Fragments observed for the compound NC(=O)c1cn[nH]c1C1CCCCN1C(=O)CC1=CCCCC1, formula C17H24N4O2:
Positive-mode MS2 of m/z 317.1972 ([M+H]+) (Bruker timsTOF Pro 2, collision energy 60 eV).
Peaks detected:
S 30-100%: 178.099 [C9H12N3O+]; 161.072 [C9H9N2O+]; 133.077 [C8H9N2+]; 106.066 [C7H8N+]; 95.086 [C7H11+]
M 5-30%: 160.088 [C9H10N3+]; 150.103 [C8H12N3+]; 150.067 [C7H8N3O+]; 149.072 [C8H9N2O+]; 135.092 [C8H11N2+]; 135.056 [C7H7N2O+]; 132.065; 124.051 [C5H6N3O+]; 121.077 [C7H9N2+]; 118.053 [C7H6N2+]; 116.050 [C8H6N+]; 107.062 [C6H7N2+]; 84.081 [C5H10N+]; 80.051 [C5H6N+]; 79.055 [C6H7+]
